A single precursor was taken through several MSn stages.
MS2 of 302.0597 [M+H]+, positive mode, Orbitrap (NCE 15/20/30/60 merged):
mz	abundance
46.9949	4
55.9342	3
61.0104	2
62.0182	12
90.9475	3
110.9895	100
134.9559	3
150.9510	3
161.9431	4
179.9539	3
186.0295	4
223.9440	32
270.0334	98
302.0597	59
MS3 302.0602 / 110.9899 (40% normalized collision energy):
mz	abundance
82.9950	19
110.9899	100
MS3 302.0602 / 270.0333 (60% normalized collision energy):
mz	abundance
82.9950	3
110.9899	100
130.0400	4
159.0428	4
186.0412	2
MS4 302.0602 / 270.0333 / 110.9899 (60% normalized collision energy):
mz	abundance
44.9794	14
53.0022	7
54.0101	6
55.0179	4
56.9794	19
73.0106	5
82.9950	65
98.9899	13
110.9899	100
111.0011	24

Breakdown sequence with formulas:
C14H12N3O3S+, minus C9H9N3O2 gives C5H3OS+
C14H12N3O3S+, minus CH4O gives C13H8N3O2S+, minus C8H5N3O gives C5H3OS+
Formula: C14H11N3O3S
Class: Organoheterocyclic compounds > Benzimidazoles
Name: nocodazole
Smiles: COC(=O)Nc1nc2ccc(C(=O)c3cccs3)cc2[nH]1
